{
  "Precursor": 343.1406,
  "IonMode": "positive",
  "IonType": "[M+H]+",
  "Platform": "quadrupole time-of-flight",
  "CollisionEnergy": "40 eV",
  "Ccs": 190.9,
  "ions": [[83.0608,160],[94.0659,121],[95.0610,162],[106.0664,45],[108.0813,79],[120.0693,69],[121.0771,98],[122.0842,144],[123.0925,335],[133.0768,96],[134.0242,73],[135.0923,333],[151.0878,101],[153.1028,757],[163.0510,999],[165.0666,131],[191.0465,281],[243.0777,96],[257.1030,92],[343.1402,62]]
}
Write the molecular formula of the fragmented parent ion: C17H19N4O4+
m/z 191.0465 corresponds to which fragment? C9H7N2O3+
Neutral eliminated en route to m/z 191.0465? C8H12N2O
Which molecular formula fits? C17H18N4O4
Total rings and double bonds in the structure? 11
Give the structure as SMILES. Cn1nccc1C1OCCC1C(=O)Nc1ccc2oc(=O)n(C)c2c1
Best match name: (2R,3R)-2-(1-methyl-1H-pyrazol-5-yl)-N-(3-methyl-2-oxo-2,3-dihydro-1,3-benzoxazol-5-yl)oxolane-3-carboxamide
